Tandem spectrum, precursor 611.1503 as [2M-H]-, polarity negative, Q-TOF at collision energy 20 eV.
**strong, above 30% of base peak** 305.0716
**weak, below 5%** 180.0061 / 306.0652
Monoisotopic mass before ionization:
306.0787
Which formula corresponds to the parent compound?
C13H14N4O3S
Give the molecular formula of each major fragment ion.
305.0716 C13H13N4O3S-
